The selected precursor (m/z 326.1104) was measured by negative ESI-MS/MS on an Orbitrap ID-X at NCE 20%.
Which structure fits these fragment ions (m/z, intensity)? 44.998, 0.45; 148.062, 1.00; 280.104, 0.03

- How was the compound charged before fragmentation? [M+HCOO]-
- Chemical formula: C11H15N5O4
- Note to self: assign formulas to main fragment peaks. 148.062 C6H6N5-
- SMILES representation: CNc1ncnc2c1ncn2C1OC(CO)C(O)C1O
- Proper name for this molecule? N6-Methyladenosine
